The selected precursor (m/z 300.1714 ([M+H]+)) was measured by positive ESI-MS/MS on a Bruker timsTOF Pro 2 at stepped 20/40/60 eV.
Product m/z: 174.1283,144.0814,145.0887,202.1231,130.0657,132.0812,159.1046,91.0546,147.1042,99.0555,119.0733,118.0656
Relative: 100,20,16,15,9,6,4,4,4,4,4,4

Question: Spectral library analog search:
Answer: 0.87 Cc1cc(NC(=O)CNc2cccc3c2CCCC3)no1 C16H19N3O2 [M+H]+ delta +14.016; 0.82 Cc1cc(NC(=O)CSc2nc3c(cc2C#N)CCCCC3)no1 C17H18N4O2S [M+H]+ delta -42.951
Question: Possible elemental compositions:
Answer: C8H23FN7O2P (+2.1 ppm), C17H21N3O2 (+2.5 ppm), C12H27FNO4P (-6.9 ppm), C13H27ClFNO3 (-7.4 ppm), C10H26FN5S2 (+9.2 ppm); 22 CHNOPSFCl formulas within 10 ppm
Question: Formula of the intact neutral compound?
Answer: C17H21N3O2
Question: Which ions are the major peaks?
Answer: 202.1231 C13H16NO+; 174.1283 C12H16N+; 145.0887 C10H11N+; 144.0814 C10H10N+; 130.0657 C9H8N+
Question: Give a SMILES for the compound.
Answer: Cc1cc(NC(=O)C(C)Nc2cccc3c2CCCC3)no1
